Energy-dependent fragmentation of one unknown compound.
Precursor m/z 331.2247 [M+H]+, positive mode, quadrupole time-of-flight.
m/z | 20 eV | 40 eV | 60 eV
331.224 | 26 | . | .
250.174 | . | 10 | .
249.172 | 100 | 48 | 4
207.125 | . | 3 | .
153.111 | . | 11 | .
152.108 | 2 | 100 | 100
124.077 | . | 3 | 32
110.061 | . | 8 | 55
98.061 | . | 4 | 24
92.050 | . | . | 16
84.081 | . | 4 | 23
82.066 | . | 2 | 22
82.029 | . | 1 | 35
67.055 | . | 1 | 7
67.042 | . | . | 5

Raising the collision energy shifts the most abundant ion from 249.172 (C13H21N4O+) to 152.108 (C9H14NO+).
{"formula": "C17H26N6O", "smiles": "Cc1nc(C)n(C2CCCN(C(=O)CCCn3ccnc3C)C2)n1"}
